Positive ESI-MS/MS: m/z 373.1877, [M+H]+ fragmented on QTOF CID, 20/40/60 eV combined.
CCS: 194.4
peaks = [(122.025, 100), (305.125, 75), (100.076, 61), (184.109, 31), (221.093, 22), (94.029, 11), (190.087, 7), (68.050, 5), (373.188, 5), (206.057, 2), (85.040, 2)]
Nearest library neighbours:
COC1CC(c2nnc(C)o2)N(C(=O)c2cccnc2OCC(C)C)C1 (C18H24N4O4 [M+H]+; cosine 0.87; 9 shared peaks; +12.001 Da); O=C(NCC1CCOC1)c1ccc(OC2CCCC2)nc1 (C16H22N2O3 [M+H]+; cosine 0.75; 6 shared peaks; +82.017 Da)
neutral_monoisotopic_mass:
372.1798
Best-fit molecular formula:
C19H24N4O4
Looking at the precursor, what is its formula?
C19H25N4O4+
Assigned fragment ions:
305.125 C14H17N4O4+, 221.093 C11H13N2O3+, 190.087 C11H12NO2+, 184.109 C8H14N3O2+, 122.025 C6H4NO2+, 100.076 C5H10NO+, 94.029 C5H4NO+, 68.050 C4H6N+
Structure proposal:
COC1CC(c2nnc(C)o2)N(C(=O)c2ccc(OC3CCCC3)nc2)C1
Name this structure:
2-(cyclopentyloxy)-5-[(2R,4R)-4-methoxy-2-(5-methyl-1,3,4-oxadiazol-2-yl)pyrrolidine-1-carbonyl]pyridine
